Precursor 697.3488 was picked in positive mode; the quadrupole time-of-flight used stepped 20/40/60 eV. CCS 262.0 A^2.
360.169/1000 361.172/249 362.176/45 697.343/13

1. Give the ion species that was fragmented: [2M+Na]+
2. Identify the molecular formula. C20H23N3O2
3. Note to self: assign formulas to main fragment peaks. 360.169 C20H23N3NaO2+
